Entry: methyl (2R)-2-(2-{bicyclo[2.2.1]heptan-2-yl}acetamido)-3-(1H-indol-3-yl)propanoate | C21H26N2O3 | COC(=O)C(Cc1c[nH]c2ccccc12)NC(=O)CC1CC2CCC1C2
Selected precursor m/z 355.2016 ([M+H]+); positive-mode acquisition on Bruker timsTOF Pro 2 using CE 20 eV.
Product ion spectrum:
109.102 (87, C8H13+), 137.097 (53, C9H13O+), 159.092 (213, C10H11N2+), 187.087 (60, C11H11N2O+), 188.074 (46), 202.087 (714, C12H12NO2+), 219.113 (999, C12H15N2O2+), 295.181 (189, C19H23N2O+), 323.176 (88, C20H23N2O2+), 337.191 (31, C21H25N2O2+), 355.202 (181, C21H27N2O3+)
